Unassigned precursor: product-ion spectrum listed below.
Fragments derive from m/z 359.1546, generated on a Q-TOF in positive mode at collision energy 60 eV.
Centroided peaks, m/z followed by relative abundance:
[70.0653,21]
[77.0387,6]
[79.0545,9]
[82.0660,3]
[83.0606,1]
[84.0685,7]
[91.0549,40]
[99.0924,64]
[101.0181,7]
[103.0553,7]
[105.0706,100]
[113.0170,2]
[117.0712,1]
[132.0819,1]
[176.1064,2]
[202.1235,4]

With [M+H]+ as the ion type, we get M = 359.1546 - 1.0073 = 358.1473.
Accurate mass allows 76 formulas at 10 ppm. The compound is C18H22N4O2S (+2.7 ppm, 10 rings plus double bonds).
Peak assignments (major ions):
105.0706 C8H9+, loss of C10H14N4O2S
103.0553 C8H7+, loss of C10H16N4O2S
101.0181 C3H5N2S+, loss of C15H18N2O2
99.0924 C5H11N2+, loss of C13H12N2O2S
91.0549 C7H7+, loss of C11H16N4O2S; benzyl/tropylium
84.0685 C4H8N2+, loss of C14H15N2O2S
79.0545 C6H7+, loss of C12H16N4O2S
77.0387 C6H5+, loss of C12H18N4O2S; phenyl
70.0653 C4H8N+, loss of C14H15N3O2S
Candidate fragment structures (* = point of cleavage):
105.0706 *CCc1ccccc1
103.0553 *CCc1ccccc1
101.0181 *Nc1nccs1
99.0924 *CN1CCN(*)CC1
Answer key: 2-[4-(3-phenylpropanoyl)piperazin-1-yl]-N-(1,3-thiazol-2-yl)acetamide (C18H22N4O2S); SMILES O=C(CN1CCN(C(=O)CCc2ccccc2)CC1)Nc1nccs1
